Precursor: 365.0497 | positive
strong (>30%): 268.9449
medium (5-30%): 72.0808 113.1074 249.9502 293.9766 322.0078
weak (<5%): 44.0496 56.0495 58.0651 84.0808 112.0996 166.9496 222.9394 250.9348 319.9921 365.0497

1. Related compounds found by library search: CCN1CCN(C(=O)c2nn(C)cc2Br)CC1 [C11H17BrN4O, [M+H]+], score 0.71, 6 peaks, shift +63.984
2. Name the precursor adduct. [M+H]+
3. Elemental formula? C16H17BrN2O3
4. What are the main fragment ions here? 322.0078 C14H13BrNO3+, 319.9921 C14H11BrNO3+, 293.9766 C12H9BrNO3+, 249.9502 C10H5BrNO2+, 113.1074 C6H13N2+, 72.0808 C4H10N+
5. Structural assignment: CCN1CCN(C(=O)c2cc3cc(Br)ccc3oc2=O)CC1
6. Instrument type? Orbitrap ID-X
7. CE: NCE 45
